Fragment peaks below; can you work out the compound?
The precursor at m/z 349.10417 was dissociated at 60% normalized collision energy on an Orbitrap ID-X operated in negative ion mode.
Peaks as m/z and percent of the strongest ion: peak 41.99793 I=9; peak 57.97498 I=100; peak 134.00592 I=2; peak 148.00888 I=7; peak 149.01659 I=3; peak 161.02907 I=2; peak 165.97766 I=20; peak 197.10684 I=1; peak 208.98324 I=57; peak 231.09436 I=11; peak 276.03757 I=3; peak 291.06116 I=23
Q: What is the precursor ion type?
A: [M-H]-
Q: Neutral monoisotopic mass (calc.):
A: 350.1123
Q: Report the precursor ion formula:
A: C17H21N2O2S2-
Q: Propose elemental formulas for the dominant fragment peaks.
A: 208.98324 C8H5N2OS2-; 41.99793 CNO-
Q: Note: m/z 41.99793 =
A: CNO-
Q: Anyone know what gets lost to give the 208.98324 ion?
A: C9H16O
Q: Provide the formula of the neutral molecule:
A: C17H22N2O2S2
Q: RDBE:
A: 8
Q: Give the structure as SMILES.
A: CC1(C)Cc2c(sc3[nH]c(=S)n(C4CCCCC4)c(=O)c23)CO1
